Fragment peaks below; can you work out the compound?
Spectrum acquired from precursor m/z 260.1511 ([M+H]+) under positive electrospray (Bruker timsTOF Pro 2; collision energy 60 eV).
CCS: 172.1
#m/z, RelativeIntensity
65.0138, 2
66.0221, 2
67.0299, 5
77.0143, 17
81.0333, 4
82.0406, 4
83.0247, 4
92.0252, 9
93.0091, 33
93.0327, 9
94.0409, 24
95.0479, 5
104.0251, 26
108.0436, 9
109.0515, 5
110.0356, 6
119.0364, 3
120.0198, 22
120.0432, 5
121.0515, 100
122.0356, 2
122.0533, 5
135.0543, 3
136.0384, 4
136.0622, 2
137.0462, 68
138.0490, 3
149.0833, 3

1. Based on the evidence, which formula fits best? C13H17N5O
2. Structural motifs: aniline nitrogen
3. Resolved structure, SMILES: CCNc1cnc(-c2noc(CC3(C)CC3)n2)cn1
4. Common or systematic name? N-ethyl-5-{5-[(1-methylcyclopropyl)methyl]-1,2,4-oxadiazol-3-yl}pyrazin-2-amine
